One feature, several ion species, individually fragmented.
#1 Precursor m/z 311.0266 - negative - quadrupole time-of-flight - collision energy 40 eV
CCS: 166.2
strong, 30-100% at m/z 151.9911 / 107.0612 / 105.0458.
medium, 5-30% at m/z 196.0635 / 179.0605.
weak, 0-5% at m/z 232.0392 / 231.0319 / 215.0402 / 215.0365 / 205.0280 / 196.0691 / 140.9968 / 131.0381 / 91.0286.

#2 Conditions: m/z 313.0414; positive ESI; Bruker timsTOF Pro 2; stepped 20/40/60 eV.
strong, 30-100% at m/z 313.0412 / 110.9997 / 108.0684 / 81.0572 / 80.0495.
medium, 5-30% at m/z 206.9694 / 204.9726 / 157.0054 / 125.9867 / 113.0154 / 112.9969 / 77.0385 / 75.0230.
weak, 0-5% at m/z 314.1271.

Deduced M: 312.0339 from 311.0266 as [M-H]-, 312.0341 from 313.0414 as [M+H]+.
1. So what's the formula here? C13H13ClN2O3S
2. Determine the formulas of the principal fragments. from the [M+H]+ precursor, 204.9726 C7H6ClO3S+, 110.9997 C6H4Cl+, 108.0684 C6H8N2+, 80.0495 C5H6N+, 77.0385 C6H5+
3. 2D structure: COc1ccc(Cl)cc1S(=O)(=O)Nc1cc(C)ccn1
4. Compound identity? 5-chloro-2-methoxy-N-(4-methylpyridin-2-yl)benzene-1-sulfonamide
